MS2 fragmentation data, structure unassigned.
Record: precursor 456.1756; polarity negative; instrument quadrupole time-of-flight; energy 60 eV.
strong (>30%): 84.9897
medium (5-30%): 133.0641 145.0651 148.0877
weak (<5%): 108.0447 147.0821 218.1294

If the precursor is [M+HCOO]-, then M = 456.1756 - 44.9982 = 411.1774 Da.
Mass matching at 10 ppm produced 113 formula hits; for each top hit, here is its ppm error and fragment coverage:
C20H24F3N3O3 +1.0 ppm, 100%
C18H26F5N3S +1.5 ppm, 100%
C17H25F4N3O4 -1.8 ppm, 100%
While C20H24F3N3O3 and C18H26F5N3S explain an equal share of the peaks, the assignment goes to C20H24F3N3O3 (+1.0 ppm, RDBE 9).
So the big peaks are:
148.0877 C8H10N3-, loss of C13H15F3O5
147.0821 C10H11O-, loss of C11H14F3N3O4
145.0651 C10H9O-, loss of C11H16F3N3O4
84.9897 CF3O-, loss of C20H25N3O4
Here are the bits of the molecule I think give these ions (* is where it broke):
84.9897 *OC(F)(F)F
Record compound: 3-(1,5-dimethyl-1H-pyrazol-4-yl)-N-{4-[3-(trifluoromethoxy)phenyl]oxan-4-yl}propanamide [C20H24F3N3O3] Cc1c(CCC(=O)NC2(c3cccc(OC(F)(F)F)c3)CCOCC2)cnn1C
